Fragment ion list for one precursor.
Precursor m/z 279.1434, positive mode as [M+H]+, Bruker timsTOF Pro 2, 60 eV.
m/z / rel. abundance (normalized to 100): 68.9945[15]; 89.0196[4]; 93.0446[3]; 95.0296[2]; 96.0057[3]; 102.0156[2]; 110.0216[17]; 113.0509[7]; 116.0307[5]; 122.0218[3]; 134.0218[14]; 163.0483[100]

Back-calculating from [M+H]+, 279.1434 - 1.0073 yields a neutral mass of 278.1361 Da.
Even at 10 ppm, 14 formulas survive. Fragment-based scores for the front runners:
C11H17F3N4O +2.4 ppm, 100%
C9H14N10O +3.3 ppm, 82%
C13H18N4O3 -6.4 ppm, 81%
m/z 68.9945 -> CF3+ (from C11H17F3N4O); no match within C9H14N10O.
Assigned: C11H17F3N4O; ppm error +2.4; rings + double bonds 4.
Identify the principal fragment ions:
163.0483 C6H6F3N2+, loss of C5H12N2O
134.0218 C5H3F3N+, loss of C6H15N3O
116.0307 C5H4F2N+, loss of C6H14FN3O
113.0509 C5H6FN2+, loss of C6H12F2N2O
93.0446 C5H5N2+, loss of C6H13F3N2O
68.9945 CF3+, loss of C10H18N4O
Structural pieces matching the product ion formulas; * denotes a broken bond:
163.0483 *Cc1cn(C)nc1C(F)(F)F
93.0446 *Cc1cn(C)nc1*
68.9945 *C(F)(F)F
Taken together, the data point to 2-amino-N-methyl-N-{[1-methyl-3-(trifluoromethyl)-1H-pyrazol-4-yl]methyl}butanamide (C11H17F3N4O; CCC(N)C(=O)N(C)Cc1cn(C)nc1C(F)(F)F).
